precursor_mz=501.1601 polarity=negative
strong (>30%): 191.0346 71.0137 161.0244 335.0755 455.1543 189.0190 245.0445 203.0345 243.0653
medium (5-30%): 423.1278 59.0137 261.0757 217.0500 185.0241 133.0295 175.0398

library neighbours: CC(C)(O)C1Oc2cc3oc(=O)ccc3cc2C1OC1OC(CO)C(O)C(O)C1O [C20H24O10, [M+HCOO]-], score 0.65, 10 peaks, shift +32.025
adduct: [M+HCOO]-
formula: C21H28O11
precursor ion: C22H29O13-
fragments: 455.1543 C21H27O11-, 335.0755 C16H15O8-, 245.0445 C13H9O5-, 161.0244 C9H5O3-, 71.0137 C3H3O2-
groups: alcohol, methoxy, glycoside, benzene ring
smiles: COc1cc2oc(=O)ccc2cc1C(OC1OC(CO)C(O)C(O)C1O)C(O)C(C)(C)O
instrument: Orbitrap ID-X, MSn scans merged into one pseudo-MS2
collision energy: stepped or merged NCE 15/20/40/60
